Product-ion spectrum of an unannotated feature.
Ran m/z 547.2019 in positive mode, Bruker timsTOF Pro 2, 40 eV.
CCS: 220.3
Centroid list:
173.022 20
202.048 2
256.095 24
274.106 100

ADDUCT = [2M+H]+
FORMULA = C13H14F3NO2
GROUPS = amide; alcohol; benzene ring; piperidine; trifluoromethyl
SMILES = O=C(c1cccc(C(F)(F)F)c1)N1CCC(O)CC1
